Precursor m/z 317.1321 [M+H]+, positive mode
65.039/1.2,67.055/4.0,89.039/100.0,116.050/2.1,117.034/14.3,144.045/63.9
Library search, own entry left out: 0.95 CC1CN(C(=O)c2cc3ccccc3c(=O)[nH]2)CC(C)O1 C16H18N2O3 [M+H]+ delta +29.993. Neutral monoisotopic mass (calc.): 316.1245. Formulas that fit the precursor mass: C17H20N2O2S (+0.9 ppm), C8H19F2N6O3P (+7.6 ppm), C10H25N2O5PS (+8.4 ppm); 53 CHNOPSFCl formulas within 10 ppm. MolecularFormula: C17H20N2O2S. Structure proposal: CCSC1CCCC1NC(=O)c1cc2ccccc2c(=O)[nH]1. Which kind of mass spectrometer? Bruker timsTOF Pro 2. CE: 60 eV. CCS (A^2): 175.8.
